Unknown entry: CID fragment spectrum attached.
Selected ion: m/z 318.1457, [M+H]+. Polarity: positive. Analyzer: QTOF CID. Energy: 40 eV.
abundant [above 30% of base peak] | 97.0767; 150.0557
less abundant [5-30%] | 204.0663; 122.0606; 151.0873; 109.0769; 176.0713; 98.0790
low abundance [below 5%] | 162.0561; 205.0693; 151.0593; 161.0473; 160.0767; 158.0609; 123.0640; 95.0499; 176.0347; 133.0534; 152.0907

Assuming [M+H]+, what neutral mass results? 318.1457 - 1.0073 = 317.1384 Da.
Exam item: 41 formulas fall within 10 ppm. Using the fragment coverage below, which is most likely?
C9H19N9O2S +0.6 ppm, 91%
C16H19N3O4 +2.7 ppm, 96%
C10H20N7O3P +6.0 ppm, 93%
C9H16FN9O3 +7.6 ppm, 94%
C16H19N3O4 explains the most fragment signal, so it is taken as the formula (+2.7 ppm, 9 rings plus double bonds).
Fragments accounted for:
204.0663 C11H10NO3+, loss of C5H10N2O
176.0713 C10H10NO2+, loss of C6H10N2O2
151.0873 C8H11N2O+, loss of C8H9NO3
150.0557 C8H8NO2+, loss of C8H12N2O2
122.0606 C7H8NO+, loss of C9H12N2O3
109.0769 C6H9N2+, loss of C10H11NO4
97.0767 C5H9N2+, loss of C11H11NO4
Substructures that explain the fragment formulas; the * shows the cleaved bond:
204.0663 *CCC(=O)Nc1ccc(OC)cc1C(*)=O
176.0713 *CCC(=O)Nc1ccc(OC)cc1*
151.0873 *C(=O)CCn1nc(C)cc1C
122.0606 *Nc1ccc(OC)cc1*
The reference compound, COc1ccc(NC(=O)CCn2nc(C)cc2C)c(C(=O)O)c1, has the formula C16H19N3O4.
